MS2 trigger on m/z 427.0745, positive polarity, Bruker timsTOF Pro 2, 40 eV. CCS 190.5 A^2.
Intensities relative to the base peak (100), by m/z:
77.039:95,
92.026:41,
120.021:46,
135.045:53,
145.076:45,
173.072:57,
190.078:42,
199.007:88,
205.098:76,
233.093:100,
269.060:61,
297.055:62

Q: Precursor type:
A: [M+H]+
Q: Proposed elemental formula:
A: C16H18N4O6S2
Q: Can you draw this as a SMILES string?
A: COc1cc(OC)c(S(=O)(=O)n2ccc(C)n2)cc1S(=O)(=O)n1ccc(C)n1
